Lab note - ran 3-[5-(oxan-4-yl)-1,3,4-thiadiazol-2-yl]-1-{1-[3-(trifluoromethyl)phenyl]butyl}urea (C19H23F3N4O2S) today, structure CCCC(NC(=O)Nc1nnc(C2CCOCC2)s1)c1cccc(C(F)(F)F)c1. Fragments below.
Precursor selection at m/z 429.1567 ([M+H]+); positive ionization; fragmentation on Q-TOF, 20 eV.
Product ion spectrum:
peak_mz	159.0427	186.0705	201.0895	212.0499	229.0764	429.1573
height	3	76	4	3	29	100
